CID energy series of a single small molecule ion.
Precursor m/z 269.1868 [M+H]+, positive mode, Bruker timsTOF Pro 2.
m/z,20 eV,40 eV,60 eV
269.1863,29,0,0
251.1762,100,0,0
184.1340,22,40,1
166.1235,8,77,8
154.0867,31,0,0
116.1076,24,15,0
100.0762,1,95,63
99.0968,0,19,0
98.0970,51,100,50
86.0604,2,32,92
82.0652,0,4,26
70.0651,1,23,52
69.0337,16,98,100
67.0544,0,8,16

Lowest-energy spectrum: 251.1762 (C14H23N2O2+) on top. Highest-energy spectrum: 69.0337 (C4H5O+) on top.
1. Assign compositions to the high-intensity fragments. 251.1762 C14H23N2O2+; 184.1340 C10H18NO2+; 166.1235 C10H16NO+; 154.0867 C8H12NO2+; 116.1076 C6H14NO+; 100.0762 C5H10NO+; 98.0970 C6H12N+; 86.0604 C4H8NO+
2. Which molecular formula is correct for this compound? C14H24N2O3
3. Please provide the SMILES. CN(CC1(O)CCC1)C(=O)CCCNC(=O)C1CC1
